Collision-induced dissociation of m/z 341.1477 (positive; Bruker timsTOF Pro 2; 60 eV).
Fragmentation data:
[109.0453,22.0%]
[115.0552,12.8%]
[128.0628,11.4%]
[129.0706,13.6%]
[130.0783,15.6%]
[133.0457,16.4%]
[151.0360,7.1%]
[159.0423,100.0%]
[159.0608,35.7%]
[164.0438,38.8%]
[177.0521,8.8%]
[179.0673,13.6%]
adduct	[M+H]+
formula	C17H19F3N2O2
smiles	CNC(=O)C1CN(C(=O)C2(Cc3ccc(C(F)(F)F)cc3)CC2)C1
